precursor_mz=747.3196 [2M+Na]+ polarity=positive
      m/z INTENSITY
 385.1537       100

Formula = C19H23FN2O4
Fragments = 385.1537 C19H23FN2NaO4+
Instrument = Bruker timsTOF Pro 2
Collision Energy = 60 eV
Ccs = 261.5
